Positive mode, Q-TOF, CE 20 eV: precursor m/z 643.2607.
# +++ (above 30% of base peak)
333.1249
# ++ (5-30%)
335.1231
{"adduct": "[2M+Na]+", "formula": "C15H22N2O3S"}
